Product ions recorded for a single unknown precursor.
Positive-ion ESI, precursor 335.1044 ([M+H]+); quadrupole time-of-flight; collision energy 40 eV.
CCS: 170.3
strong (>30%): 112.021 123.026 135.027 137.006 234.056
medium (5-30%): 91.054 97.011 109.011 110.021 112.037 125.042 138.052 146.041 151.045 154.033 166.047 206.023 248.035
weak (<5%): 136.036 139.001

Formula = C14H17F3N2O2S
Smiles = CC(=O)NC(CC(=O)N(CC(F)(F)F)C1CC1)c1cccs1
